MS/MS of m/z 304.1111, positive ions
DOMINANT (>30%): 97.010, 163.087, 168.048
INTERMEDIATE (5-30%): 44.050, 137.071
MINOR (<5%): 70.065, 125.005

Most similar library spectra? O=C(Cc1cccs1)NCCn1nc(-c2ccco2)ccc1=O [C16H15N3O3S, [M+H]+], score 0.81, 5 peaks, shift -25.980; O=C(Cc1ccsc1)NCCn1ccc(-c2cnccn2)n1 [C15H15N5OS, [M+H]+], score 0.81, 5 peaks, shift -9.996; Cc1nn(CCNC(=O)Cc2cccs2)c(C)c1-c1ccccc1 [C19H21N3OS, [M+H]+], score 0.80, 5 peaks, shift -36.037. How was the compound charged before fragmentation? [M+H]+. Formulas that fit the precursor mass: C12H21ClF3NS (+1.0 ppm), C15H17N3O2S (-1.1 ppm), C13H11F2N7 (-1.9 ppm), C23H13N (-3.2 ppm), C17H18ClNO2 (+4.0 ppm); 23 CHNOPSFCl formulas within 5 ppm. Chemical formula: C15H17N3O2S. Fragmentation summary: 168.048 C8H10NOS+; 163.087 C9H11N2O+; 137.071 C7H9N2O+; 97.010 C5H5S+; 44.050 C2H6N+. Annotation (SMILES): O=C(Cc1cccs1)NCCn1nc2c(cc1=O)CCC2. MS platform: Orbitrap ID-X. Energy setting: 60% (normalized).
